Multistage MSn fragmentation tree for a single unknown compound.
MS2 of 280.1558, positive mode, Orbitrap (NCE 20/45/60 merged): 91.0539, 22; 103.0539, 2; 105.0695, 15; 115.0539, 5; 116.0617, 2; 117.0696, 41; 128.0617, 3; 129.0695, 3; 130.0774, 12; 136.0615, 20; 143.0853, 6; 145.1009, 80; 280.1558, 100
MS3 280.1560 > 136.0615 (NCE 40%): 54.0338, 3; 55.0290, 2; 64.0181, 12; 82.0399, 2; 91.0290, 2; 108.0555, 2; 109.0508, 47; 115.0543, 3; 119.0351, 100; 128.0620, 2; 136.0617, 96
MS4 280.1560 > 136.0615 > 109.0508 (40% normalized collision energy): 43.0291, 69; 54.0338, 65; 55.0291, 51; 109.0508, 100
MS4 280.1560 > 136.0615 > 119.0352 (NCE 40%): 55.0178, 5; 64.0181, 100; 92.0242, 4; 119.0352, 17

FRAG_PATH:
C16H18N5+ -(C11H12)-> C5H6N5+ -(CHN)-> C4H5N4+
C16H18N5+ -(C11H12)-> C5H6N5+ -(H3N)-> C5H3N4+
Q: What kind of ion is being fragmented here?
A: [M+H]+
Q: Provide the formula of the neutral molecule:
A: C16H17N5
Q: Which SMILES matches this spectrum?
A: c1ccc2c(c1)CCCC2CNc1ncnc2[nH]ncc12
